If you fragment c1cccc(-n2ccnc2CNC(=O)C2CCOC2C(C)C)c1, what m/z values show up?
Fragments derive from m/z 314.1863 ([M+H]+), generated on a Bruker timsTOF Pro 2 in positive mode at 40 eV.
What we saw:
#ProductMz | I(rel) | assignment
69.035 | 3 | C4H5O+
103.055 | 3 | 
130.066 | 9 | 
145.077 | 3 | C9H9N2+
156.069 | 5 | C10H8N2+
157.077 | 100 | C10H9N2+
Ion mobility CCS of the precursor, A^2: 177.9
